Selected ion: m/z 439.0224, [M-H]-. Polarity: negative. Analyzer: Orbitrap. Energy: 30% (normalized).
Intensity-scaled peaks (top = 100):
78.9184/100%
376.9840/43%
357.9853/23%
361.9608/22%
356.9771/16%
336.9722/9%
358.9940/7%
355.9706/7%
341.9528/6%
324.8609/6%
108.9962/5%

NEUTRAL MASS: 440.0296
FRAGMENTS: 376.9840 C15H8BrF2N4O-; 336.9722 C15H6BrN4O-; 78.9184 Br-
FORMULA: C17H15BrF2N4O3
RDBE: 11
CLASS: Benzene and substituted derivatives / Benzoic acids and derivatives
NAME: Binimetinib
SMILES: Cn1cnc2c(F)c(Nc3ccc(Br)cc3F)c(C(=O)NOCCO)cc21
